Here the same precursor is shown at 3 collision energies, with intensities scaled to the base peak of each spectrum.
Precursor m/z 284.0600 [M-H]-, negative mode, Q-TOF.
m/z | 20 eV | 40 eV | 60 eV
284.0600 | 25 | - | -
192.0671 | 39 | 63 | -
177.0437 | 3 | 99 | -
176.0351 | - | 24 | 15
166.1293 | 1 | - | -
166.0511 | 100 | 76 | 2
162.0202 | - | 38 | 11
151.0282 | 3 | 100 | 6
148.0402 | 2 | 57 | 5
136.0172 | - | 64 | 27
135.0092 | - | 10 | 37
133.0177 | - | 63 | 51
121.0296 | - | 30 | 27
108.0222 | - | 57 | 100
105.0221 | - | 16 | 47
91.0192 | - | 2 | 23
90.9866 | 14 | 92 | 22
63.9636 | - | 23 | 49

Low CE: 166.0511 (C8H8NO3-) most intense. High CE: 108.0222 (C6H4O2-) most intense.
fragments	192.0671 C10H10NO3-; 177.0437 C9H7NO3-; 176.0351 C9H6NO3-; 166.0511 C8H8NO3-; 162.0202 C8H4NO3-; 151.0282 C7H5NO3-; 148.0402 C8H6NO2-; 135.0092 C7H3O3-
formula	C12H15NO5S
smiles	COc1ccc(C(=O)N2CCS(=O)(=O)CC2)c(O)c1
